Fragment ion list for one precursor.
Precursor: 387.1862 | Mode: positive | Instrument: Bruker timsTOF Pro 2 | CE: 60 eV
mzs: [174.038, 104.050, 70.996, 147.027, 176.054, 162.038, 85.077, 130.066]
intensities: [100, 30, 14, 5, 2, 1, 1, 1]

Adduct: [M+H]+
Neutral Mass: 386.1776
Formula: C20H26N4O2S
Smiles: c1(-c2nc(CN3CCN(C(=O)NC4CCCOC4)CC3)cs2)ccccc1
